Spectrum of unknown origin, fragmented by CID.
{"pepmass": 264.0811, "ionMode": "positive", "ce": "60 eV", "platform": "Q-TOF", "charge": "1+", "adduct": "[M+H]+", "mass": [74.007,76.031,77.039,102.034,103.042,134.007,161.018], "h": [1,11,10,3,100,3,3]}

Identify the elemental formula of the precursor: C12H14N3O2S+
How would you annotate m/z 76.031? C6H4+
Marker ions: 77.039 = phenyl
Write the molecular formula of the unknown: C12H13N3O2S
Q: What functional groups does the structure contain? carboxylic acid; benzene ring
Assigned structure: CN(CCC(=O)O)c1nnc(-c2ccccc2)s1
